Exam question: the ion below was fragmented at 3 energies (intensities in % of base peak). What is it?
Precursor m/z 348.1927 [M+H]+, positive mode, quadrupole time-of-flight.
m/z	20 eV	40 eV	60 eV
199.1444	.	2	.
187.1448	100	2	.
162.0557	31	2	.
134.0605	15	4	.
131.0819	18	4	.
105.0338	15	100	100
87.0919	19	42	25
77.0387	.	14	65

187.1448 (C9H19N2O2+) is most intense at low collision energy but is overtaken by 105.0338 (C7H5O+) at high collision energy.
Fragments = 187.1448 C9H19N2O2+; 162.0557 C9H8NO2+; 134.0605 C8H8NO+; 131.0819 C5H11N2O2+; 105.0338 C7H5O+; 87.0919 C4H11N2+; 77.0387 C6H5+
Formula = C18H25N3O4
Smiles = CC(C)COC(=O)N1CCN(C(=O)CNC(=O)c2ccccc2)CC1
Name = 2-methylpropyl 4-[2-(phenylformamido)acetyl]piperazine-1-carboxylate
